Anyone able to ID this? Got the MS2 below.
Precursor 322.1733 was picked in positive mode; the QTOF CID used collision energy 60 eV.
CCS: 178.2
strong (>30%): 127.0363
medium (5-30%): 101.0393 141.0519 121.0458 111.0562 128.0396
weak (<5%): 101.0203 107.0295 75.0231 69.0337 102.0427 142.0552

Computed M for [M+H]+: 322.1733 - 1.0073 = 321.1660
Candidates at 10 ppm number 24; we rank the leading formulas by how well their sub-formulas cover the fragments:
C17H21F2N3O +2.4 ppm, 99%
C12H19N9O2 -0.5 ppm, 81%
C14H22F3N3O2 -1.2 ppm, 75%
C14H25F2N3OS -8.1 ppm, 74%
C10H18F3N9 +7.2 ppm, 73%
C12H19N9O2 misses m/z 107.0295; C17H21F2N3O gets it as C7H4F+.
Formula C17H21F2N3O matches the most product ion signal (+2.4 ppm, 8 rings plus double bonds).
Main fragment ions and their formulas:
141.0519 C8H7F2+, loss of C9H15N3O
127.0363 C7H5F2+, loss of C10H17N3O
111.0562 C5H7N2O+, loss of C12H15F2N
107.0295 C7H4F+, loss of C10H18FN3O
75.0231 C6H3+, loss of C11H19F2N3O
Formula C17H21F2N3O - structure CC(C)(C)C(NCc1nnc(C2CC2)o1)c1ccc(F)cc1F.
